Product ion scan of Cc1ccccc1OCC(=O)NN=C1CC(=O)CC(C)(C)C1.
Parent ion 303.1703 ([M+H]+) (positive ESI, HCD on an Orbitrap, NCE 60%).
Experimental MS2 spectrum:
# m, 5-30%
154.110
# s, 30-100%
83.049,100.075,122.060,128.107,139.087,167.118
